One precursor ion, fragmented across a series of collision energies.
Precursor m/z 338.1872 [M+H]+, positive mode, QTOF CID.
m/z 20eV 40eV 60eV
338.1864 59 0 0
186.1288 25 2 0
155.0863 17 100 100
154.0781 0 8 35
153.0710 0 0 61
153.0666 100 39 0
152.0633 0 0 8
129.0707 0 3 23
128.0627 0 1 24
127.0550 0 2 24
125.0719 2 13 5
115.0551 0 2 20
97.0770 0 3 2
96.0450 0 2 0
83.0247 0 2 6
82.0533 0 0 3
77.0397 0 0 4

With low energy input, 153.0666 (C7H9N2O2+) is the prominent product ion; with high energy input, 155.0863 (C12H11+) is.
1. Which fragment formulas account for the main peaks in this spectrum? 186.1288 C13H16N+, 155.0863 C12H11+, 154.0781 C12H10+, 153.0710 C12H9+, 153.0666 C7H9N2O2+, 129.0707 C10H9+, 128.0627 C10H8+, 127.0550 C10H7+
2. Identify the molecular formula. C20H23N3O2
3. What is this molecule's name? N-methyl-4-(3-methyl-1,2,4-oxadiazol-5-yl)-N-[2-(naphthalen-1-yl)ethyl]butanamide
4. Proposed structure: Cc1noc(CCCC(=O)N(C)CCc2cccc3ccccc23)n1
